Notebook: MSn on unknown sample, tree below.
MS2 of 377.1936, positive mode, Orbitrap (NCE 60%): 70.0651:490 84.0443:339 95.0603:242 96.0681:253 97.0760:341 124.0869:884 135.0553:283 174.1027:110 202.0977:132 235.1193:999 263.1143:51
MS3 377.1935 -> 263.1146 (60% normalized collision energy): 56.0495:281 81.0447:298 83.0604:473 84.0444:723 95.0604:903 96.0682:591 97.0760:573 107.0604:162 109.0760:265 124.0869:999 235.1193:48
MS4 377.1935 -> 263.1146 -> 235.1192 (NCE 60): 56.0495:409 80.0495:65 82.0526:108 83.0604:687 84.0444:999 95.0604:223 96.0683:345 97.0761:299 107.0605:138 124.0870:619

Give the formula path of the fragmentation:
C17H25N6O4+ -(C5H10N2O)-> C12H15N4O3+ -(CO)-> C11H15N4O2+
Which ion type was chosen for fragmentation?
[M+H]+
From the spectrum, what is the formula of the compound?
C17H24N6O4
Please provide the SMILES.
Cn1cncc1CC(NC(=O)C1CCC(=O)N1)C(=O)N1CCCC1C(N)=O
